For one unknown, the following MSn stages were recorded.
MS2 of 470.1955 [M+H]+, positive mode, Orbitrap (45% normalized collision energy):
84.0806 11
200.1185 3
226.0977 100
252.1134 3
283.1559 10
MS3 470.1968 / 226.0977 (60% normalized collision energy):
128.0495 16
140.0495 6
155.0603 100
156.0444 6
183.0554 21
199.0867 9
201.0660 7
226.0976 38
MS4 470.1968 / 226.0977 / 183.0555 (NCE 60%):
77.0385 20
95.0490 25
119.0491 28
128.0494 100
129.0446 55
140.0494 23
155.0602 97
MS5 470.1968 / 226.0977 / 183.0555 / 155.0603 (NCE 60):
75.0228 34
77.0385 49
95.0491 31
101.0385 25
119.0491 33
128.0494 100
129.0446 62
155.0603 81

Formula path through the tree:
C24H29ClN5O3+, minus C11H17ClN2O2 gives C13H12N3O+, minus C2H5N gives C11H7N2O+, minus CO gives C10H7N2+
formula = C24H28ClN5O3
smiles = COc1cc(OC)c(NC(=O)Nc2ccc3nc(N4CCN(C)CC4)cc(C)c3c2)cc1Cl
